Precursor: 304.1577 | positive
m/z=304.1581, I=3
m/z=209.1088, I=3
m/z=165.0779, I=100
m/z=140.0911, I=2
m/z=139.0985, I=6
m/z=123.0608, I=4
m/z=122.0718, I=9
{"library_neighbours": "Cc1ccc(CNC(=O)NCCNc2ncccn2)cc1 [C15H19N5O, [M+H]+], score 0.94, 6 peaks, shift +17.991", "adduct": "[M+H]+", "candidate_formulas": "C17H22ClN3 (+0.7 ppm), C15H18FN5O (+2.9 ppm), C15H21N5S (-4.4 ppm), C18H17N5 (+6.7 ppm), C10H18F5N5 (+7.2 ppm); 20 CHNOPSFCl formulas within 10 ppm", "formula": "C15H18FN5O", "fragments": "165.0779 C7H9N4O+; 123.0608 C8H8F+; 122.0718 C6H8N3+", "rdbe": "9", "groups": "urea, benzene ring, pyrimidine, aryl fluoride", "smiles": "Cc1ccc(CNC(=O)NCCNc2ncccn2)cc1F", "instrument": "Bruker timsTOF Pro 2", "collision_energy": "20 eV", "ccs": "172.1"}
